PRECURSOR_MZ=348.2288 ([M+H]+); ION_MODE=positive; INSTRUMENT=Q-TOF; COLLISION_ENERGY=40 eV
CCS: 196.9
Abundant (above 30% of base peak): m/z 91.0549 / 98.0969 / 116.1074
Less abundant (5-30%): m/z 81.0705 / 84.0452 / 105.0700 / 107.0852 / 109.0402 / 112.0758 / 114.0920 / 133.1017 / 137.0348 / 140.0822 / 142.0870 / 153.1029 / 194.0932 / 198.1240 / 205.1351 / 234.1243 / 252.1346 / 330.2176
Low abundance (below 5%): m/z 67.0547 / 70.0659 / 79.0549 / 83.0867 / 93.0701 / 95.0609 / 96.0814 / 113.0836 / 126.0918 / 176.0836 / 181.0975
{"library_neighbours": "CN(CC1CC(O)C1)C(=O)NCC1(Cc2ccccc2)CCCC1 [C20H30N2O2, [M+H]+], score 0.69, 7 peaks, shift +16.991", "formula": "C19H29N3O3", "smiles": "n1c(CC(=O)N2CC(C)OC(C)C2)noc1C1CC1C1CCCCC1", "name": "2-[5-(2-cyclohexylcyclopropyl)-1,2,4-oxadiazol-3-yl]-1-(2,6-dimethylmorpholin-4-yl)ethan-1-one"}
